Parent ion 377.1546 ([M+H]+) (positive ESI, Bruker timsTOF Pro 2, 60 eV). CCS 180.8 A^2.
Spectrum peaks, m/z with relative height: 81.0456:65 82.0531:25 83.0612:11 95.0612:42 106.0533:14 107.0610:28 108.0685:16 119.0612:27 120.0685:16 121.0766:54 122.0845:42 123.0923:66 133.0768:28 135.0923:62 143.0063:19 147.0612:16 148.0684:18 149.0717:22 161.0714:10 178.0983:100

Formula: C19H22ClFN4O
Smiles: O=C(NCC1(c2ccc(F)cc2Cl)CC1)N1CCCC(c2ncc[nH]2)C1
